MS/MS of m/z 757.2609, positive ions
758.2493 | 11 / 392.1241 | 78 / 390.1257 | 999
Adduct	[2M+Na]+
Formula	C20H21N3O2S
Instrument	Bruker timsTOF Pro 2
Collision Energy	20 eV
Ccs	283.5
